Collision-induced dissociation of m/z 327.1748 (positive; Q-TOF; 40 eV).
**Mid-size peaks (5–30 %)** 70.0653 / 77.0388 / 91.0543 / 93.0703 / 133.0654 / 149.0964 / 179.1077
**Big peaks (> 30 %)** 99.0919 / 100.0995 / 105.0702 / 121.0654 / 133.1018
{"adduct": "[M+H]+", "formula": "C16H26N2O3S", "smiles": "O=S(=O)(c1cc(C(C)C)c(C)cc1OC)N1CCN(C)CC1", "name": "1-[2-methoxy-4-methyl-5-(propan-2-yl)benzenesulfonyl]-4-methylpiperazine"}
